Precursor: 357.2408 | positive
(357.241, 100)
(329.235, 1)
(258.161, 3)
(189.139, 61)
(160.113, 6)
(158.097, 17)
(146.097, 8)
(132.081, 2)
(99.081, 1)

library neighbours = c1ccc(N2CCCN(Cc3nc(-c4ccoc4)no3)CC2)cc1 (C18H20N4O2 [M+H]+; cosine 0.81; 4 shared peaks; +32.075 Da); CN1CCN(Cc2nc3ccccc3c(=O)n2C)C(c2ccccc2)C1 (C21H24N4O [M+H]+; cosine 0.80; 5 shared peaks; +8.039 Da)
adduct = [M+H]+
candidate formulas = C21H31F3O (+2.3 ppm), C19H28N6O (+3.0 ppm), C12H33N6O4P (+9.6 ppm), C13H33FN6O2S (-9.7 ppm); 26 CHNOPSFCl formulas within 10 ppm
formula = C19H28N6O
smiles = C(C1CCOCC1)n1nnnc1CNC1CCN(C)C1c1ccccc1
instrument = Bruker timsTOF Pro 2
collision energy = 20 eV
ccs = 190.6
